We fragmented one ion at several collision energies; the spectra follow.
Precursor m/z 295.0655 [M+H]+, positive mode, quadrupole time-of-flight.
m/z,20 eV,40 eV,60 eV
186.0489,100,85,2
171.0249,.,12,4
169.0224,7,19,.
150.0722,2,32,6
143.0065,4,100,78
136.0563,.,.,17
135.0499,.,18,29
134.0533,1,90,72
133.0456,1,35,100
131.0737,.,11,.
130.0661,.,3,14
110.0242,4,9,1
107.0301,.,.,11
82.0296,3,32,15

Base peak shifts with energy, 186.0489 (C9H10ClFN+) first, then 133.0456 (C9H6F+) at the top of the ramp.
{"fragments": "186.0489 C9H10ClFN+, 171.0249 C11H4FO+, 169.0224 C9H7ClF+, 150.0722 C9H9FN+, 143.0065 C7H5ClF+, 136.0563 C8H7FN+, 135.0499 C8H6FN+, 134.0533 C9H7F+", "formula": "C14H12ClFN2O2", "name": "N-[(1R,2S)-2-(2-chloro-6-fluorophenyl)cyclopropyl]-2-(1,2-oxazol-3-yl)acetamide", "smiles": "c1conc1CC(=O)NC1CC1c1c(F)cccc1Cl"}
